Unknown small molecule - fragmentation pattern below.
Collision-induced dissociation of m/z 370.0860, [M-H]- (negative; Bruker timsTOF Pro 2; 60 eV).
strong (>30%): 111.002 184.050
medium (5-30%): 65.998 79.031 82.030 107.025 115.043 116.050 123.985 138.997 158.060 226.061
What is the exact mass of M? 371.0940. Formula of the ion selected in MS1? C18H16N3O4S-. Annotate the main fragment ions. 138.997 C5H3N2OS-, 116.050 C8H6N-, 111.002 C4H3N2S-. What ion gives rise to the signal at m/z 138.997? C5H3N2OS-. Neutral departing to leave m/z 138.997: C13H13NO3. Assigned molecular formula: C18H17N3O4S. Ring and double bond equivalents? 12. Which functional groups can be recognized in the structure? ester, amide, benzene ring, thiazole. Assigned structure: CCOC(=O)c1sc(NC(=O)c2c(-c3ccccc3)noc2C)nc1C. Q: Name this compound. ethyl 4-methyl-2-(5-methyl-3-phenyl-1,2-oxazole-4-amido)-1,3-thiazole-5-carboxylate.
